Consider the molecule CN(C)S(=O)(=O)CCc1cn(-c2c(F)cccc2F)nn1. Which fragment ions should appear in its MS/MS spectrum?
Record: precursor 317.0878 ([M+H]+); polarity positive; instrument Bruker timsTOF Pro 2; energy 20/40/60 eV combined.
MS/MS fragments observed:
peak_mz <- c(100.018, 113.020, 120.025, 127.036, 133.045, 134.044, 140.031, 148.031, 158.041, 160.056, 179.054, 180.062, 194.042, 195.049, 196.056, 226.014, 272.030)
rel <- c(0.094, 0.125, 0.238, 0.033, 0.078, 0.027, 1.000, 0.137, 0.025, 0.047, 0.027, 0.090, 0.072, 0.131, 0.084, 0.048, 0.771)
ann <- c(NA, "C6H3F2+", NA, NA, NA, NA, NA, NA, NA, NA, NA, NA, NA, NA, NA, NA, "C10H8F2N3O2S+")
Ion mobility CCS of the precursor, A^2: 166.5
